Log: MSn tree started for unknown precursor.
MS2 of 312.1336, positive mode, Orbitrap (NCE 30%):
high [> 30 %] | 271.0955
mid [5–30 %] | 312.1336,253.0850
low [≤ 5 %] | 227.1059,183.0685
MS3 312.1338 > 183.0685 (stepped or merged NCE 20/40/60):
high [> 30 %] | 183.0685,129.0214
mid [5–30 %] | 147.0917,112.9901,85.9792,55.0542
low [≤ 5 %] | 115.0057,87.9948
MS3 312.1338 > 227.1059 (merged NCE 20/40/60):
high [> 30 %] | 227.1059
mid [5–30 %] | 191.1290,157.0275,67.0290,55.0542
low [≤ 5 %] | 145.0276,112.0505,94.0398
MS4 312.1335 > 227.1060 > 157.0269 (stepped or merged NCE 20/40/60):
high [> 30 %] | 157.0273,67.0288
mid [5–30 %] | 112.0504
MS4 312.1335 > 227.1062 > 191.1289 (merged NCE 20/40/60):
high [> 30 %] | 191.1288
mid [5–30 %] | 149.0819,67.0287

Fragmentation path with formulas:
C12H19ClN7O+ -(C2H3N3O)-> C10H16ClN4+ -(C5H10)-> C5H6ClN4+
C12H19ClN7O+ -(C2H3N3O)-> C10H16ClN4+ -(ClH)-> C10H15N4+
What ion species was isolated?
[M+H]+
What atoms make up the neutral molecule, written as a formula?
C12H18ClN7O
Compound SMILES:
C(=O)(N=C(N)N)c1nc(Cl)c(N2CCCCCC2)nc1N
So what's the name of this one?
n,n-hexamethyleneamiloride
